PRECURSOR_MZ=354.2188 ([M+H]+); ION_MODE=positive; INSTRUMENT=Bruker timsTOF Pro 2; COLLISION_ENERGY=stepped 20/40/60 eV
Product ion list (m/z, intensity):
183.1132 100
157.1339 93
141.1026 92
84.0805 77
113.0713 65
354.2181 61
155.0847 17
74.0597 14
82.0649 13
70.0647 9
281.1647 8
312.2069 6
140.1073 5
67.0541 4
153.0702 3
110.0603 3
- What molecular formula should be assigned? C21H27N3O2
- Identify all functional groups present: amide; urea; benzene ring; piperidine
- 2D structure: CC(=O)N(C)C1CCN(C(=O)NCCc2cccc3ccccc23)CC1
